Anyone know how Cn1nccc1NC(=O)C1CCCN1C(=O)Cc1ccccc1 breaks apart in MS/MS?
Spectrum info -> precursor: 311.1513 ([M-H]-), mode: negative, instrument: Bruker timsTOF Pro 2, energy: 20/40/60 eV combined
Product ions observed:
**+++, 30-100%** 193.1099 [C9H13N4O-]
**++, 5-30%** 96.0577 [C4H6N3-], 81.0342 [C5H5O-]
**+, 0-5%** 165.0782 [C7H9N4O-]
CCS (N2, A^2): 176.3
